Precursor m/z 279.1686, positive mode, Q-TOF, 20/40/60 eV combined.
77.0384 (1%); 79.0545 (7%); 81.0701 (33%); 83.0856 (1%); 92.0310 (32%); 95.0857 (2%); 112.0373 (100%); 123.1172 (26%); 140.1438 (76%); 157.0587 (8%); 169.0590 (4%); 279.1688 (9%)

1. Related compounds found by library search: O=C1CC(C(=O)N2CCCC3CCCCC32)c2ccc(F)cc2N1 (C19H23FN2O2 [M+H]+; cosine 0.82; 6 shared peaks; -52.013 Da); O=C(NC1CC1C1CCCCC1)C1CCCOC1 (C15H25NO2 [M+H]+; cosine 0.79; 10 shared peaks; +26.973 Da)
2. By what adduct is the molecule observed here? [M+H]+
3. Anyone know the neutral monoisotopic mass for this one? 278.1606
4. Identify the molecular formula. C13H21F3N2O
5. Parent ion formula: C13H22F3N2O+
6. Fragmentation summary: 140.1438 C9H18N+; 112.0373 C3H5F3N+; 81.0701 C6H9+
7. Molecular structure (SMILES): O=C(CNCC(F)(F)F)NC1CC1C1CCCCC1
